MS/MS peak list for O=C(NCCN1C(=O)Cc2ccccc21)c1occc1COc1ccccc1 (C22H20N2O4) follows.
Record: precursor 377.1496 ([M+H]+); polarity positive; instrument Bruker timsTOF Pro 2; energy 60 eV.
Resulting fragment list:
132.081|100.0 (C9H10N+)
117.058|36.5 (C8H7N+)
91.055|31.4 (C7H7+)
160.076|16.3 (C10H10NO+)
127.055|4.1 (C10H7+)
105.071|3.6
115.055|2.8 (C9H7+)
145.065|2.8 (C10H9O+)
Ion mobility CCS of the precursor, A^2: 195.4
